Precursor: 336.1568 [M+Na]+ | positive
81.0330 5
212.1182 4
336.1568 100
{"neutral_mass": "313.1678", "formula": "C19H23NO3", "rdbe": "9", "smiles": "c1ccc(OCCOc2ccccc2C(=O)N(CC)CC)cc1", "name": "N,N-diethyl-2-(2-phenoxyethoxy)benzamide", "instrument": "Orbitrap ID-X", "collision_energy": "20% (normalized)"}
